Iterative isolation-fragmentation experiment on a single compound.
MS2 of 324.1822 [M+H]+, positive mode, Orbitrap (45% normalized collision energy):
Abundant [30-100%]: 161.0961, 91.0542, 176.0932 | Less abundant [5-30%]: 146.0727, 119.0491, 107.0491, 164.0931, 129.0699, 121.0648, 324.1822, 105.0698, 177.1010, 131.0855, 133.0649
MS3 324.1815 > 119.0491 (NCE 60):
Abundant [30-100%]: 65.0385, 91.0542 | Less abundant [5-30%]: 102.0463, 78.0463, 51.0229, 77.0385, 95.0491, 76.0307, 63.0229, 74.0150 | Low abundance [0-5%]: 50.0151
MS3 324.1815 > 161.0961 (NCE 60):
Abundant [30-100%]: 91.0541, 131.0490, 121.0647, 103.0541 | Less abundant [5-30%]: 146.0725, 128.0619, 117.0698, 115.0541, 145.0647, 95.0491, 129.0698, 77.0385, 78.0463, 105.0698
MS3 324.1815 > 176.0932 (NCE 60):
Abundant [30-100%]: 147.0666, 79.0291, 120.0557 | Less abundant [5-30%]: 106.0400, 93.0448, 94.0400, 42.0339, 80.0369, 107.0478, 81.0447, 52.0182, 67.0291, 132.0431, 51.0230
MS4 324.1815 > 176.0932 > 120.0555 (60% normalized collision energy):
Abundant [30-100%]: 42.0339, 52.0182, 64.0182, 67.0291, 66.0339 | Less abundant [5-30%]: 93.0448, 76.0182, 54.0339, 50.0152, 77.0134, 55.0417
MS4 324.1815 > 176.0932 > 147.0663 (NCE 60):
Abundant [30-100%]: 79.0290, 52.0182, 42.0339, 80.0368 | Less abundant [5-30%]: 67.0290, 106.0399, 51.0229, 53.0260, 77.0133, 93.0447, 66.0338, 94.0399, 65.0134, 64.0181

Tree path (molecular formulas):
C18H22N5O+ -(C10H15N5)-> C8H7O+
C18H22N5O+ -(C7H9N5)-> C11H13O+
C18H22N5O+ -(C10H12O)-> C8H10N5+ -(C2H4N2)-> C6H6N3+
C18H22N5O+ -(C10H12O)-> C8H10N5+ -(CH3N)-> C7H7N4+
1. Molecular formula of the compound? C18H21N5O
2. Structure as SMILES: COc1cccc(C2CCCN2c2nc(C)nc3c2cnn3C)c1
